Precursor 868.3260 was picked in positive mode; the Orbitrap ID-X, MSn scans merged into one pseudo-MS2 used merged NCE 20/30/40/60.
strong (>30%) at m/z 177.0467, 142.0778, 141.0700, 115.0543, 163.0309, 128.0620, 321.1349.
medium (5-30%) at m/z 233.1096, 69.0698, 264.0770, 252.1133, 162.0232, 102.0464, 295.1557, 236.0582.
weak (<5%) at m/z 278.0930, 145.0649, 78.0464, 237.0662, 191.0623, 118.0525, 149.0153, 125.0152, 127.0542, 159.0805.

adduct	[M+H]+
neutral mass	867.3181
formula	C45H50ClN7O7S
fragments	233.1096 C15H18Cl+, 125.0152 C7H6Cl+, 118.0525 C7H6N2+, 69.0698 C5H9+
class	Piperazines
smiles	CC1(C)CCC(CN2CCN(c3ccc(C(=O)NS(=O)(=O)c4ccc(NCC5CCOCC5)c([N+](=O)[O-])c4)c(Oc4cnc5[nH]ccc5c4)c3)CC2)=C(c2ccc(Cl)cc2)C1
name	Venetoclax
